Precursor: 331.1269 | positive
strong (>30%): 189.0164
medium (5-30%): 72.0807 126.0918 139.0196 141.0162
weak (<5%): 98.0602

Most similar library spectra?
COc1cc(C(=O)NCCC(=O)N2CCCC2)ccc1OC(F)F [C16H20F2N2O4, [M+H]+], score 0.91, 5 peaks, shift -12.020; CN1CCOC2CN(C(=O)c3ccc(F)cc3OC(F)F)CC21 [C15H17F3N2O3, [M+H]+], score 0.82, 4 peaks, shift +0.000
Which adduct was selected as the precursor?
[M+H]+
Which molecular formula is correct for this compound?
C15H17F3N2O3
Hydrogen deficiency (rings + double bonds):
7
Give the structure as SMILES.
O=C(NCCC(=O)N1CCCC1)c1ccc(F)cc1OC(F)F
Which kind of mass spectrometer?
Bruker timsTOF Pro 2
Which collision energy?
40 eV
Collision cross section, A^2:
172.3
